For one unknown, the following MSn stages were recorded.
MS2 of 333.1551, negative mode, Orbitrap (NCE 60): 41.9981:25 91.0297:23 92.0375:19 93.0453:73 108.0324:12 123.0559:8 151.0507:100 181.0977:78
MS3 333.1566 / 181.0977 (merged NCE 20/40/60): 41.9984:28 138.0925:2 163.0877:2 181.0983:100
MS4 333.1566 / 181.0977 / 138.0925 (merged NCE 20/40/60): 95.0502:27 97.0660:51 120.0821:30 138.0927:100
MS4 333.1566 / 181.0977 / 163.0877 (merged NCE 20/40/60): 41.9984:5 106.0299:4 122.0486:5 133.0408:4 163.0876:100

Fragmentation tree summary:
C16H21N4O4-, minus C7H8N2O2 gives C9H13N2O2-, minus CHNO gives C8H12NO-
C16H21N4O4-, minus C7H8N2O2 gives C9H13N2O2-, minus H2O gives C9H11N2O-
Which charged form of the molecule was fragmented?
[M-H]-
Best-fit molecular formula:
C16H22N4O4
Please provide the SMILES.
C(N)(=O)C1(NCC(=O)Nc2cccc(C(=O)OC)n2)CCCCC1
Name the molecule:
methyl 6-{2-[(1-carbamoylcyclohexyl)amino]acetamido}pyridine-2-carboxylate
